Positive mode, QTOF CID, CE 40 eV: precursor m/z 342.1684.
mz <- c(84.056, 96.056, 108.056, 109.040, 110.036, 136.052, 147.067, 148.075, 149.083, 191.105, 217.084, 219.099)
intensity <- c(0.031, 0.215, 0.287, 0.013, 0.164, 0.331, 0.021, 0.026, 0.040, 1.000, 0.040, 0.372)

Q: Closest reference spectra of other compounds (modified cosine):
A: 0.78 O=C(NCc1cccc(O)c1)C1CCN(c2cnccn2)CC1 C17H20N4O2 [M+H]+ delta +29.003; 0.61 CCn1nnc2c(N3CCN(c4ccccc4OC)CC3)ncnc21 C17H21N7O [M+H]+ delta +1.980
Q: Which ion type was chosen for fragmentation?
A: [M+H]+
Q: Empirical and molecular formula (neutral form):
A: C16H19N7O2
Q: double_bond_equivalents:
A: 11
Q: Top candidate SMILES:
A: COc1ccccc1NC(=O)c1c(C)n[nH]c1NCc1cnn(C)n1
